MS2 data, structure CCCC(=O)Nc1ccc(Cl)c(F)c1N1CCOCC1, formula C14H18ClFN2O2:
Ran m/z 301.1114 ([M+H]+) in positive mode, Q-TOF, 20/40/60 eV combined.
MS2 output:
71.0498;0.09 <C4H7O+>
159.0125;0.08 <C6H5ClFN2+>
187.0433;0.08 <C8H9ClFN2+>
229.0545;0.09 <C10H11ClFN2O+>
231.0698;0.51 <C10H13ClFN2O+>
240.0465;0.07
283.1016;0.10 <C14H17ClFN2O+>
301.1119;1.00 <C14H19ClFN2O2+>
